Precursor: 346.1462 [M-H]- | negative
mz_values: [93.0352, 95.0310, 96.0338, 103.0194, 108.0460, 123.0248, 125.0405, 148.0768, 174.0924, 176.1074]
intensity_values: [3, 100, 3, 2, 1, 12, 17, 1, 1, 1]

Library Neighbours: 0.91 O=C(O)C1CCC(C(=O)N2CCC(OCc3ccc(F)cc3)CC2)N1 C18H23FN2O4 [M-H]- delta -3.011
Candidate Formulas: C19H22FNO4 (+0.5 ppm), C12H19F6N5 (-2.8 ppm), C10H21F4N7S (+5.6 ppm), C17H30ClNS2 (+7.7 ppm), C19H23ClFN3 (-8.6 ppm); 53 CHNOPSFCl formulas within 10 ppm
Formula: C19H22FNO4
Fragments: 125.0405 C7H6FO-, 123.0248 C7H4FO-, 95.0310 C6H4F-
Groups: carboxylic acid, amide, benzene ring, piperidine, aryl fluoride
Smiles: O=C(O)C12CC(C(=O)N3CCC(OCc4ccc(F)cc4)CC3)(C1)C2
Instrument: Bruker timsTOF Pro 2
Collision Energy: 40 eV
Ccs: 203.4
